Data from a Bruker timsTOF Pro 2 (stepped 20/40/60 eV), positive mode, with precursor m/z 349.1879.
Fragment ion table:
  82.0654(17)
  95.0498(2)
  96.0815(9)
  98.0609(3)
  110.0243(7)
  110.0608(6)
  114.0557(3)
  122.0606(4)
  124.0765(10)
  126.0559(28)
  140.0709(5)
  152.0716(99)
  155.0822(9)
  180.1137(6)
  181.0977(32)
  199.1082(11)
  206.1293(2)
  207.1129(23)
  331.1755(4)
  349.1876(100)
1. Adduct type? [M+H]+
2. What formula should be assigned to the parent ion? C17H25N4O4+
3. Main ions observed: 207.1129 C11H15N2O2+; 181.0977 C9H13N2O2+; 152.0716 C8H10NO2+; 126.0559 C6H8NO2+; 82.0654 C5H8N+
4. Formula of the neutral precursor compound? C17H24N4O4
5. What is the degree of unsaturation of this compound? 8
6. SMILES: N(C)C(=O)C1CC(=O)N(C2CN(C(=O)c3nc(C(C)C)oc3C)C2)C1
